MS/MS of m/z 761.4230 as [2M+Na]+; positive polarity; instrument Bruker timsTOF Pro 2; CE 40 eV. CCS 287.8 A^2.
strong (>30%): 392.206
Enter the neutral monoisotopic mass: 369.2165
Based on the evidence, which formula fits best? C20H27N5O2
Identify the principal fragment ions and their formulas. 392.206 C20H27N5NaO2+
